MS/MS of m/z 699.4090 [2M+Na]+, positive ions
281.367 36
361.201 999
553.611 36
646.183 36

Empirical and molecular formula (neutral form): C20H26N4O
What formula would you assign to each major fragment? 361.201 C20H26N4NaO+
Instrument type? Bruker timsTOF Pro 2
Which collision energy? 40 eV
CCS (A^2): 275.4
